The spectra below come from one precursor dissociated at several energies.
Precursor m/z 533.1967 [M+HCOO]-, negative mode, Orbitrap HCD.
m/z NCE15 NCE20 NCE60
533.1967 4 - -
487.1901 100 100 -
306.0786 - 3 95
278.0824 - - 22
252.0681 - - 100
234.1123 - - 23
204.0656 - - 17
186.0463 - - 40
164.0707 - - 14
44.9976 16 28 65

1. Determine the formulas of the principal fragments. 487.1901 C26H24FN6O3-
2. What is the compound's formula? C26H25FN6O3
3. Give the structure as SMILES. C(=O)(CCc1nnc2c3cc(-c4ccc(F)cc4)nn3ccn12)NC(C)c1ccc(OC)c(OC)c1
